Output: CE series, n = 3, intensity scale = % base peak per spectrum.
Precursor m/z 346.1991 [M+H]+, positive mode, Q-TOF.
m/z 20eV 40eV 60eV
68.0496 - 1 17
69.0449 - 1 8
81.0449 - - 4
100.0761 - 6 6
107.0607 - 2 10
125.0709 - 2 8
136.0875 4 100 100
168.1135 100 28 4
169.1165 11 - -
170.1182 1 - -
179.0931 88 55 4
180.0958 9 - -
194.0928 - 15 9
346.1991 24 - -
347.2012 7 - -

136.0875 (C7H10N3+) becomes the base peak at high energy, while 168.1135 (C8H14N3O+) holds that role at low energy.
Give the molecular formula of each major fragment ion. 194.0928 C9H12N3O2+; 179.0931 C8H11N4O+; 168.1135 C8H14N3O+; 136.0875 C7H10N3+; 107.0607 C6H7N2+; 68.0496 C4H6N+
Provide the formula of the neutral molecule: C16H23N7O2
Suggested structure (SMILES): Cc1nc2n(n1)CCCC2NC(=O)N1CCOC(Cn2cccn2)C1
